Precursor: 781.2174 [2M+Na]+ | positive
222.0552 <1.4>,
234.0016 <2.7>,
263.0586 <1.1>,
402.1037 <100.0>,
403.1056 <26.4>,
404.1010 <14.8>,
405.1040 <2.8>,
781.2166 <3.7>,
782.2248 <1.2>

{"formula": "C16H21N5O2S2", "smiles": "Cn1c(SCC(=O)N2CCc3sccc3C2)nnc1N1CCOCC1", "instrument": "Bruker timsTOF Pro 2", "collision_energy": "20/40/60 eV combined", "ccs": "264.7"}
